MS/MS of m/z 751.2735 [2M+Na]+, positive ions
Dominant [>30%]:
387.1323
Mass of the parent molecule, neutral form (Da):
364.1423
Elemental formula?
C21H20N2O4
MS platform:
Bruker timsTOF Pro 2
Collision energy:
40 eV
Collision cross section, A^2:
265.9
